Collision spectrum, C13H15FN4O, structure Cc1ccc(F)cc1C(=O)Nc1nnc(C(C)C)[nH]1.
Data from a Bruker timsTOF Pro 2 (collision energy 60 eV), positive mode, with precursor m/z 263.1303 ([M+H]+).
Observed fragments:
83.0291	443
89.0387	56	C7H5+
109.0452	999	C7H6F+
134.0407	35	C8H5FN+
135.0473	34	C8H6FN+
137.0425	66
229.0888	88	C12H10FN4+
CCS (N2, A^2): 163.9
